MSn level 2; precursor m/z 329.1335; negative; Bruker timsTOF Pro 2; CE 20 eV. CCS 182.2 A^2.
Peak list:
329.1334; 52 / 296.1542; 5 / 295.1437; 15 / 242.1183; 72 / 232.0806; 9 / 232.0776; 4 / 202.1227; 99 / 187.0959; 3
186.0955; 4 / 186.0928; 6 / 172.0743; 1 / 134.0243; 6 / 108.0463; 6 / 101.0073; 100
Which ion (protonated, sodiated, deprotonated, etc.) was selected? [M-H]-
Assign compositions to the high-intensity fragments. 232.0806 C13H14NOS-; 202.1227 C13H16NO-; 186.0928 C12H12NO-; 108.0463 C6H6NO-
Neutral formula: C18H22N2O2S
What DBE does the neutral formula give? 9
Moieties: amide; thioether; benzene ring
Structure, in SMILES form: C(SCC(=O)NC(c1ccc(C)cc1)C1CC1)c1cc(C)no1
